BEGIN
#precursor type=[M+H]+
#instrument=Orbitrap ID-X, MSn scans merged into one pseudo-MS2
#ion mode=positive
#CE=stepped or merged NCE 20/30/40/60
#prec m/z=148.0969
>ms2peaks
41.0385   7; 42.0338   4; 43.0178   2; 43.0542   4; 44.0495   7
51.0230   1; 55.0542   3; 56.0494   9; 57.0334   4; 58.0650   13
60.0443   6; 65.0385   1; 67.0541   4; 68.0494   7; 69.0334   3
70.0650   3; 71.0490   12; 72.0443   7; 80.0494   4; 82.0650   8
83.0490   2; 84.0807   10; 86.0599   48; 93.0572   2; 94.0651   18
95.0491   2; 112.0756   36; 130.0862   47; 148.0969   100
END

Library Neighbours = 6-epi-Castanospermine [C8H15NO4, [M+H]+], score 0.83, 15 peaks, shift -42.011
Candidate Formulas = C6H13NO3 (+0.5 ppm)
Formula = C6H13NO3
Neutral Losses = H2O (water) to 130.0862; H4O2 (two waters) to 112.0756
Class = Piperidines
Name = Fagomine
Smiles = OCC1NCCC(O)C1O
Reported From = Morus alba, Castanospermum australe, Xanthocercis zambesiaca and 4 more
